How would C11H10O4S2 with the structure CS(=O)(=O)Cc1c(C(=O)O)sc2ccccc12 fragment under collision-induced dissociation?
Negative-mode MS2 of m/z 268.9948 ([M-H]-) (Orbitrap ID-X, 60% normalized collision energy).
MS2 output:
strong (>30%): 63.9620 78.9855 133.0115 159.0271 161.0428
medium (5-30%): 115.0551 146.0194
weak (<5%): 56.9801 58.9956 135.0271 157.0116
